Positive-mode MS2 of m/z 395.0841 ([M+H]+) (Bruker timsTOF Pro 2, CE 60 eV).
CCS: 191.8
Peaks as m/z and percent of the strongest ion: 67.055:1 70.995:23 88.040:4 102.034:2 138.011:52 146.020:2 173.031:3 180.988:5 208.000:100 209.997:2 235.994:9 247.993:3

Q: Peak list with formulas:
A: 235.994 C11H7ClNOS+; 208.000 C10H7ClNS+; 88.040 C3H6NO2+
Q: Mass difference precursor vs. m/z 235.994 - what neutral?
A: C7H13NO3
Q: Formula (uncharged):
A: C18H19ClN2O4S
Q: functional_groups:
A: carboxylic acid; amide; benzene ring; thiazole; aryl chloride
Q: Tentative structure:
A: O=C(O)CN(C(=O)Cc1csc(-c2ccccc2Cl)n1)C1CCOCC1
